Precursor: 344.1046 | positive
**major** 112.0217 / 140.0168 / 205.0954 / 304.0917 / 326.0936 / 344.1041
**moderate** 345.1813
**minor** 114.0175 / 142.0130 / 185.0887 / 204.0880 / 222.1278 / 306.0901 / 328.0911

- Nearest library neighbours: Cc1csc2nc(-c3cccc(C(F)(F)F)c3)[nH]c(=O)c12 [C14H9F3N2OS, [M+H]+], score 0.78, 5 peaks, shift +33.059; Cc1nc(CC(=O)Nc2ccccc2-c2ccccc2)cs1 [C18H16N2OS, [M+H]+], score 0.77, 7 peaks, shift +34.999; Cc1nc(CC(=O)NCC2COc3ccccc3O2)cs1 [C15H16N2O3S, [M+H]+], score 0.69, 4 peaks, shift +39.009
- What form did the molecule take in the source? [M+H]+
- Predicted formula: C15H16F3N3OS
- Assign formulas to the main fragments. 304.0917 C15H15FN3OS+; 205.0954 C9H12F3N2+; 112.0217 C5H6NS+
- What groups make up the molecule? amide; aniline nitrogen; benzene ring; thiazole; trifluoromethyl
- Annotated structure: Cc1nc(CC(=O)Nc2ccc(N(C)C)cc2C(F)(F)F)cs1
- Instrument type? Bruker timsTOF Pro 2
- Energy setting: 20 eV
- Collision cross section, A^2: 177.4
